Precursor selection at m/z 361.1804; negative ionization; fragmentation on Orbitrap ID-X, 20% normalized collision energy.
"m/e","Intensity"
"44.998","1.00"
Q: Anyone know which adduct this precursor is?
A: [M+HCOO]-
Q: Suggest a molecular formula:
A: C15H28N2O3S
Q: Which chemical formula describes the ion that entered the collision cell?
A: C16H29N2O5S-
Q: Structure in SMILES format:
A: CS(=O)(=O)N1CCC(CNC(=O)CCC2CCCC2)CC1
